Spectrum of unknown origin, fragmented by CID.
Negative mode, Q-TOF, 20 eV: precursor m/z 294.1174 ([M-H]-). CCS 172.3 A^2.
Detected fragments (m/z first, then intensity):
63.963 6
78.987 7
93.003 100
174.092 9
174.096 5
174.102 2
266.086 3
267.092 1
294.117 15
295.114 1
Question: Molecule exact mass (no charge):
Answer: 295.1242
Question: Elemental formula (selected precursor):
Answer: C15H20NO3S-
Question: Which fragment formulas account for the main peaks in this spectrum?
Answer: 174.092 C11H12NO-; 93.003 C2H5O2S-; 78.987 CH3O2S-
Question: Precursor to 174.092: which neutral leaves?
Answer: C4H8O2S
Question: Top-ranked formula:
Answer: C15H21NO3S
Question: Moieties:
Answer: amide, sulfone, benzene ring
Question: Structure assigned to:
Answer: N-[2-(ethanesulfonyl)ethyl]-7-methyl-2,3-dihydro-1H-indene-4-carboxamide
Question: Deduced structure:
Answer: CCS(=O)(=O)CCNC(=O)c1ccc(C)c2c1CCC2
